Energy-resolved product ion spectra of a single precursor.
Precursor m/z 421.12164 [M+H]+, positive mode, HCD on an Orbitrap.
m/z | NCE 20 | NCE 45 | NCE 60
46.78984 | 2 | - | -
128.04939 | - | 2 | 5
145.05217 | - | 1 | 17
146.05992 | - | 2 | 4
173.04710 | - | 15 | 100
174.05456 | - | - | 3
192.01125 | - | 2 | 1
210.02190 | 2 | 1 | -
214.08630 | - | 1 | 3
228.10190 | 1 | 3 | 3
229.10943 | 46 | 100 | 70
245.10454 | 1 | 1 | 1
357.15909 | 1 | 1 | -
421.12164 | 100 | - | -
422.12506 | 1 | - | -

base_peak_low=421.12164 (C23H21N2O4S+); base_peak_high=173.04710 (C10H7NO2+)
1. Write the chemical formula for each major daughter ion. 229.10943 C14H15NO2+, 173.04710 C10H7NO2+, 145.05217 C9H7NO+
2. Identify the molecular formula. C23H20N2O4S
3. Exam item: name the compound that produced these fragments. N-(7,7-dimethyl-9-oxo-6,7,8,9-tetrahydrodibenzo[b,d]furan-2-yl)-8-quinolinesulfonamide
4. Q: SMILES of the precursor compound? CC1(C)CC(=O)c2c(oc3ccc(NS(=O)(=O)c4cccc5cccnc45)cc23)C1
